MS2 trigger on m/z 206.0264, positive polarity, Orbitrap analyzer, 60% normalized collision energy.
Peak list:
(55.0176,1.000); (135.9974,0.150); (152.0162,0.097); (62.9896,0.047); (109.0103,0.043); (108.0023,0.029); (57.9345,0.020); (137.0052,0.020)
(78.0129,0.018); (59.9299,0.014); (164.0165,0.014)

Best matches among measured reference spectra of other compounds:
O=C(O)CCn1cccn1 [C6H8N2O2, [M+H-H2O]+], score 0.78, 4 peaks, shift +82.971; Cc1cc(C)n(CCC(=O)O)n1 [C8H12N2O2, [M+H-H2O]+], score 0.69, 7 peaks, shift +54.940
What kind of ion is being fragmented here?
[M+H-H2O]+
Formulas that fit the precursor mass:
C5H10ClN5OS (+1.0 ppm), C10H9NO3S (-2.8 ppm), C5H9F4NO2S (+3.0 ppm); 6 CHNOPSFCl formulas within 5 ppm
Candidate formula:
C10H9NO3S
Canonical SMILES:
O=C(O)CCn1sc2ccccc2c1=O
